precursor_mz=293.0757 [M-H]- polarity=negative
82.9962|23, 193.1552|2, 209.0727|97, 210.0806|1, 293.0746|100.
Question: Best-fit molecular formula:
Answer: C17H14N2OS
Question: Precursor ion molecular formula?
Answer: C17H13N2OS-
Question: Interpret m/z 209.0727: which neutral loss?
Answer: C4H4S
Question: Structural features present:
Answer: amide; benzene ring; pyridine; thiophene
Question: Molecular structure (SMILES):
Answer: O=C(Nc1ccc(Cc2ccncc2)cc1)c1cccs1
Question: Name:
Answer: N-{4-[(pyridin-4-yl)methyl]phenyl}thiophene-2-carboxamide
Question: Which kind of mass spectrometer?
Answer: Bruker timsTOF Pro 2
Question: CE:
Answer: 20 eV
Question: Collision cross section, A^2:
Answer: 190.1
